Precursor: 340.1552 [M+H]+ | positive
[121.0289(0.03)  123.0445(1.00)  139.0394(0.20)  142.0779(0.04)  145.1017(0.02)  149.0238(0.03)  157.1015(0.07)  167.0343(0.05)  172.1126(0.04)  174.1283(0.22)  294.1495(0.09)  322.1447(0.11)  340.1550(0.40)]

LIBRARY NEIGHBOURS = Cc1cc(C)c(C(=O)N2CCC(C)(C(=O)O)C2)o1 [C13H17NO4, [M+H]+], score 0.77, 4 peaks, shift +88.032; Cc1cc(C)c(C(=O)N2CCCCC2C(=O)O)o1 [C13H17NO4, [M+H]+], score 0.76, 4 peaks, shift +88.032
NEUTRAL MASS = 339.1471
FORMULA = C20H21NO4
PRECURSOR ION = C20H22NO4+
FRAGMENTS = 322.1447 C20H20NO3+; 294.1495 C19H20NO2+; 174.1283 C12H16N+; 172.1126 C12H14N+; 167.0343 C8H7O4+; 157.1015 C12H13+; 139.0394 C7H7O3+; 123.0445 C7H7O2+
SMILES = Cc1coc(CC(=O)O)c1C(=O)N1Cc2cccc3c2C(CCC3)C1
NAME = 2-(3-{3-azatricyclo[7.3.1.0,5,13]trideca-1(13),9,11-triene-3-carbonyl}-4-methylfuran-2-yl)acetic acid
INSTRUMENT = Bruker timsTOF Pro 2
COLLISION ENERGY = 20/40/60 eV combined
CCS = 181.1
